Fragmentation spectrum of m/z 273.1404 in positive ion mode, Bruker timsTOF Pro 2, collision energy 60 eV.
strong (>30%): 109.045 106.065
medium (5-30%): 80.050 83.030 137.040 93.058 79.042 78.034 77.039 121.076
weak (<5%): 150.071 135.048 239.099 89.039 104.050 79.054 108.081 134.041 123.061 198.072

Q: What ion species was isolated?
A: [M+H]+
Q: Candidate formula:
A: C16H17FN2O
Q: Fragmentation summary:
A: 137.040 C8H6FO+; 121.076 C7H9N2+; 109.045 C7H6F+; 106.065 C7H8N+; 80.050 C5H6N+; 79.042 C5H5N+; 78.034 C5H4N+; 77.039 C6H5+
Q: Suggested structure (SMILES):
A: Cc1cc(C(=O)N(C)C(C)c2cccnc2)ccc1F
Q: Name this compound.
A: 4-fluoro-N,3-dimethyl-N-[1-(pyridin-3-yl)ethyl]benzamide
